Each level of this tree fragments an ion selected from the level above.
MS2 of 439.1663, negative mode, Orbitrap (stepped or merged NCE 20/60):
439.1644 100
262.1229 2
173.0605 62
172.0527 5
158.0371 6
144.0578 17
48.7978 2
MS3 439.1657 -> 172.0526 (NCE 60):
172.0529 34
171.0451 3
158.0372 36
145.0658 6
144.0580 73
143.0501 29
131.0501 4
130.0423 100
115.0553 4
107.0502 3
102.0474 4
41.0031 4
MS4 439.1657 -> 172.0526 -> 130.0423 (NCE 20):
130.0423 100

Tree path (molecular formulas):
C27H23N2O4- -(C16H15N2O2)-> C11H8O2- -(C2H2O)-> C9H6O-
1. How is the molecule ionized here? [M-H]-
2. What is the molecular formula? C27H24N2O4
3. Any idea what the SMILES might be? Cc1cc(O)cc(C)c1C=C1C(=O)N(Cc2ccccc2)C(=O)N(Cc2ccccc2)C1=O
